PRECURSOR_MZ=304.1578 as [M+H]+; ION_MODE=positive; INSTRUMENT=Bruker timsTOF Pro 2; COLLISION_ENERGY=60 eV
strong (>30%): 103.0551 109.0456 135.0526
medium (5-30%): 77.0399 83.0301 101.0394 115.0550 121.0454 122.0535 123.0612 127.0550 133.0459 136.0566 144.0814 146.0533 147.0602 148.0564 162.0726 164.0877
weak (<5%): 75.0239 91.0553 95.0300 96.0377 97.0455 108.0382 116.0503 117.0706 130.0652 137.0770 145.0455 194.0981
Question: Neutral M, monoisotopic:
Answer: 303.1495
Question: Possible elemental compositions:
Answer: C12H19F2N5O2 (-0.5 ppm), C14H23ClFN3O (-2.8 ppm), C15H18FN5O (+3.2 ppm); 20 CHNOPSFCl formulas within 10 ppm
Question: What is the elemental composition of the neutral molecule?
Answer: C15H18FN5O
Question: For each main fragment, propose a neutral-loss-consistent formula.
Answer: 148.0564 C9H7FN+, 136.0566 C8H7FN+, 109.0456 C7H6F+
Question: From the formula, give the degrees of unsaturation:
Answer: 9
Question: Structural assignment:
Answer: Fc1ccc(C2CN(Cc3nnnn3C3CC3)CCO2)cc1
